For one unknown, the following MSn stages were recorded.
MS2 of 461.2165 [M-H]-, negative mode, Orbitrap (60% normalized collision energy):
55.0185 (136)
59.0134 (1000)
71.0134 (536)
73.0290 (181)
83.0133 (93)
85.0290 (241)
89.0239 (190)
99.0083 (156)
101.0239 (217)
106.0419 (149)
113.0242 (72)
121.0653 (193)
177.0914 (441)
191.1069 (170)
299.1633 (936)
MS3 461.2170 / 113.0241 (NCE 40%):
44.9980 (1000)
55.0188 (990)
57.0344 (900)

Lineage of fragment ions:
C25H33O8-, minus C20H28O5 gives C5H5O3-
Formula: C25H34O8
Smiles: OCC1OC(OC(CCCCc2ccc(O)cc2)CCc2ccc(O)cc2)C(O)C(O)C1O
Name: (2r,3r,4s,5s,6r)-2-[1,7-bis(4-hydroxyphenyl)heptan-3-yloxy]-6-(hydroxymethyl)oxane-3,4,5-triol
Main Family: Betulaceae
